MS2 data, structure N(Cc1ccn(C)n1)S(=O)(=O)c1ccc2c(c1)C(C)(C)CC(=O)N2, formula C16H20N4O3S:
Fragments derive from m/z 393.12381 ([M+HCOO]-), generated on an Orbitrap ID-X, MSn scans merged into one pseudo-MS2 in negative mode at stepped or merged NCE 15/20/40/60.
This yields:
strong (>30%): 347.11812 [C16H19N4O3S-]
medium (5-30%): 173.08377 174.09158 [C11H12NO-] 176.07091 188.09468 189.07863
weak (<5%): 64.96971 [HO2S-] 190.05002
